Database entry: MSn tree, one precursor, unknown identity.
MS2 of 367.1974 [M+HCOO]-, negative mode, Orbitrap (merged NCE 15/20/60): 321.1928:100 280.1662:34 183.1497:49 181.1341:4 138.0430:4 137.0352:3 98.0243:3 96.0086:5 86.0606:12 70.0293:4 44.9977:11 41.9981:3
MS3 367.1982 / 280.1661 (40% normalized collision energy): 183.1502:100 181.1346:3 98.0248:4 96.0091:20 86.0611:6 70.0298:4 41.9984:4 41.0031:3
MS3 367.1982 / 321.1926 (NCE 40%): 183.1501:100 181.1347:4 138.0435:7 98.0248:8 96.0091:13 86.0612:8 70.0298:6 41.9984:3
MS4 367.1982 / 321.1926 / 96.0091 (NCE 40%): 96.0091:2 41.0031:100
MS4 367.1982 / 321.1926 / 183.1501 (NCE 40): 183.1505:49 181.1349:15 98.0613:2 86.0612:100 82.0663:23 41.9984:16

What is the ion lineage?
C17H27N4O5-, minus C3H5NO2 gives C14H22N3O3-
C17H27N4O5-, minus CH2O2 gives C16H25N4O3-, minus C6H6N2O2 gives C10H19N2O-
Question: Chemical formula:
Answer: C16H26N4O3
Question: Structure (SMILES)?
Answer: Cc1noc(C)c1NC(=O)N1CCCC(CNC(=O)C(C)C)C1
Question: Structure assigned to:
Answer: N-(3,5-dimethyl-1,2-oxazol-4-yl)-3-[(2-methylpropanamido)methyl]piperidine-1-carboxamide
